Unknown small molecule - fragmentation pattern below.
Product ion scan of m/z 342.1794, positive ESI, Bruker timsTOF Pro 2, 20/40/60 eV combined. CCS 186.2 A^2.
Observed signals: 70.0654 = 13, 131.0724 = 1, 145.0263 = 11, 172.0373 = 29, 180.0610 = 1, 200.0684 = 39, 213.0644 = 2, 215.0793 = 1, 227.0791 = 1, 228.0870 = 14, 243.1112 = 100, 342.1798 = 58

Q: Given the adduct [M+H]+, what is the neutral mass? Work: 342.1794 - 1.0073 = 341.1721 Da.
Searched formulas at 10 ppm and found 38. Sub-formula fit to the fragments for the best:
C12H28FN5OS2 +0.6 ppm, 99%
C17H22F3N3O +1.8 ppm, 99%
C15H19N9O +2.5 ppm, 99%
In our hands C17H22F3N3O and C15H19N9O covered the product ions equally; we went with C17H22F3N3O (+1.8 ppm, RDBE 7).
Subformula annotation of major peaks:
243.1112 C12H14F3N2+, loss of C5H9NO
228.0870 C11H11F3N2+, loss of C6H12NO
200.0684 C10H9F3N+, loss of C7H14N2O
172.0373 C8H5F3N+, loss of C9H18N2O
70.0654 C4H8N+, loss of C13H15F3N2O
Interpreted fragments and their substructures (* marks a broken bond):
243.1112 *CN1CCN(c2cccc(C(F)(F)F)c2)CC1
228.0870 *N1CCN(c2cccc(C(F)(F)F)c2)CC1
Here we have N-cyclopropyl-3-{4-[3-(trifluoromethyl)phenyl]piperazin-1-yl}propanamide, C17H22F3N3O, whose SMILES is C1CN(CCC(=O)NC2CC2)CCN1c1cccc(C(F)(F)F)c1.
